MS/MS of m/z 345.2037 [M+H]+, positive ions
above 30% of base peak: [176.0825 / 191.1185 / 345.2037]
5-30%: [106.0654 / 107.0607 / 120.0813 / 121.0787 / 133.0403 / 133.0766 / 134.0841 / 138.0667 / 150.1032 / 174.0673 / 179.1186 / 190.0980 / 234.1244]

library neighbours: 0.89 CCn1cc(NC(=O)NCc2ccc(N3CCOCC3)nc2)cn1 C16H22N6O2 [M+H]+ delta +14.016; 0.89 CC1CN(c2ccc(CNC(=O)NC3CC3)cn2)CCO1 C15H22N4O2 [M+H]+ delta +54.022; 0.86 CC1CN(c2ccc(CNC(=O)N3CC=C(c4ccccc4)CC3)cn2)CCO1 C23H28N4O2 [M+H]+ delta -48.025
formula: C17H24N6O2
smiles: CCn1cc(NC(=O)NCc2ccc(N3CCOC(C)C3)nc2)cn1
instrument: Bruker timsTOF Pro 2
collision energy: stepped 20/40/60 eV
ccs: 195.2
